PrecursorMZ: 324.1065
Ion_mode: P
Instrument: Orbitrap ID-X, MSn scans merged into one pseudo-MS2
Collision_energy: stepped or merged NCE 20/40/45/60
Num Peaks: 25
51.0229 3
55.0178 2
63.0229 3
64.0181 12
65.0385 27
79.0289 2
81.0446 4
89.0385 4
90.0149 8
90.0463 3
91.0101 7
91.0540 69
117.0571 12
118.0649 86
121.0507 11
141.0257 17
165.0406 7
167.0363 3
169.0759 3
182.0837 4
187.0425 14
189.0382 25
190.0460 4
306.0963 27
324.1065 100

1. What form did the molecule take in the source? [M+H]+
2. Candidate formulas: C16H18FNO3S (+0.3 ppm), C14H12F3N5O (-0.5 ppm), C9H18FN7OS2 (-1.9 ppm); 27 CHNOPSFCl formulas within 5 ppm
3. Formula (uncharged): C14H12F3N5O
4. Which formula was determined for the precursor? C14H13F3N5O+
5. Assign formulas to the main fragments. 306.0963 C14H11F3N5+, 118.0649 C8H8N+, 91.0540 C7H7+
6. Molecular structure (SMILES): OC(CNc1ccc2nnc(C(F)(F)F)n2n1)c1ccccc1
7. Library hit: 1-phenyl-2-{[3-(trifluoromethyl)-[1,2,4]triazolo[4,3-b]pyridazin-6-yl]amino}ethan-1-ol
